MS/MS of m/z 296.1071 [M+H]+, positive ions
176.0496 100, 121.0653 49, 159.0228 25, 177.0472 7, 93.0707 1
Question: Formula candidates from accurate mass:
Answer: C13H17N3O3S (+2.6 ppm), C11H19FNO5P (+4.5 ppm), C15H18ClNO3 (+7.8 ppm); 34 CHNOPSFCl formulas within 10 ppm
Question: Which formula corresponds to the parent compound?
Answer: C13H17N3O3S
Question: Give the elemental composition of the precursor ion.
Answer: C13H18N3O3S+
Question: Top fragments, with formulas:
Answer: 121.0653 C8H9O+
Question: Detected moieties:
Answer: phenol, sulfonamide, benzene ring, imidazole
Question: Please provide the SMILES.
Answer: O=S(=O)(NC(C)c1cccc(O)c1)c1cn(C)c(C)n1
Question: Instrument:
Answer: Bruker timsTOF Pro 2
Question: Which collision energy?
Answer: 20 eV
Question: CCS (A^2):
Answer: 162.5
